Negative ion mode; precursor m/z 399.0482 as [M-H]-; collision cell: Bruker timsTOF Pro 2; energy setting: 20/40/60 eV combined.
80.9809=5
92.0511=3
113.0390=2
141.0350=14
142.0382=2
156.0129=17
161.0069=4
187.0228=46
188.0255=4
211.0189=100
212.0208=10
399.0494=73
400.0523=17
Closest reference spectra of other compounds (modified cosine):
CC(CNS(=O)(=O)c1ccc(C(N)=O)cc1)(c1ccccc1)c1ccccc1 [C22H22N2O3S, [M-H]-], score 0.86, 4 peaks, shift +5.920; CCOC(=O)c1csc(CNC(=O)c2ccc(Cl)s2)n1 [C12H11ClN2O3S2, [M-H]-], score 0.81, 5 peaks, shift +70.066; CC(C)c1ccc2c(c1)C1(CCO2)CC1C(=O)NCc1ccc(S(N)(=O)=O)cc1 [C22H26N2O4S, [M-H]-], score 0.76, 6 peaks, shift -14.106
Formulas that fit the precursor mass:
C13H21ClF4O3S2 (-0.5 ppm), C19H16N2O4S2 (+0.8 ppm), C25H6F2N4 (-1.4 ppm), C14H17ClN6O2S2 (+3.0 ppm), C20H6F2N6O2 (+8.6 ppm); 253 CHNOPSFCl formulas within 10 ppm
Molecular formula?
C19H16N2O4S2
Annotated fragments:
187.0228 C11H7OS-; 156.0129 C6H6NO2S-; 80.9809 C4HS-
Structure, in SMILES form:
NS(=O)(=O)c1ccc(CNC(=O)c2cc3c(s2)-c2ccccc2OC3)cc1
